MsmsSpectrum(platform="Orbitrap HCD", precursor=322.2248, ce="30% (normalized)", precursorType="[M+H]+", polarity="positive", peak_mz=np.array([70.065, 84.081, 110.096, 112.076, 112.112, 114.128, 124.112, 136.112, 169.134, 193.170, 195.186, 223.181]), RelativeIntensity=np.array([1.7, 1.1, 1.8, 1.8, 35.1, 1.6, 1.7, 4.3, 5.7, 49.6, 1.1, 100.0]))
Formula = C16H27N5O2
Precursor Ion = C16H28N5O2+
Fragments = 223.181 C13H23N2O+; 193.170 C12H21N2+; 112.112 C7H14N+
Smiles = CC(C)N1CCCC(N2CCCC(n3cc(CO)nn3)C2)C1=O
